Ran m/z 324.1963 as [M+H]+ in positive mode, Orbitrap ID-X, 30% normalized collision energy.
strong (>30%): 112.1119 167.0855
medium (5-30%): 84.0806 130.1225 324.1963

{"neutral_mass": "323.1885", "formula": "C21H25NO2", "fragments": "167.0855 C13H11+, 130.1225 C7H16NO+, 112.1119 C7H14N+", "smiles": "CCN1CCCC(OC(=O)C(c2ccccc2)c2ccccc2)C1", "name": "piperidolate"}
